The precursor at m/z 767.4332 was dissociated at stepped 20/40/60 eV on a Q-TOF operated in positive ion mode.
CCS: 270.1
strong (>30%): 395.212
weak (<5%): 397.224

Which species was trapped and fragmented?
[2M+Na]+
Determine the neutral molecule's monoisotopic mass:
372.2213
Molecular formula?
C22H29FN2O2
Formula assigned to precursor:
C44H58F2N4NaO4+
